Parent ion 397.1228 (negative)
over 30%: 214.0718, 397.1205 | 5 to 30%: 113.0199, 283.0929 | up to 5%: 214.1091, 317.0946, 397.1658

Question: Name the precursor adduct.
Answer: [M-H]-
Question: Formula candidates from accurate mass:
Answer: C19H16F2N6O2 (-0.5 ppm), C15H27ClF4O3S (-1.2 ppm), C9H22F4N8OS2 (+1.7 ppm), C16H23ClN6O2S (+2.3 ppm), C27H17F3 (+4.6 ppm); 87 CHNOPSFCl formulas within 5 ppm
Question: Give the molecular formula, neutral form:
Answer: C19H16F2N6O2
Question: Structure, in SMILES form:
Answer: O=C(NCCn1ncc2c(NCc3ccco3)ncnc21)c1ccc(F)cc1F
Question: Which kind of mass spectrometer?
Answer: Orbitrap ID-X
Question: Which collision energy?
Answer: 20% (normalized)
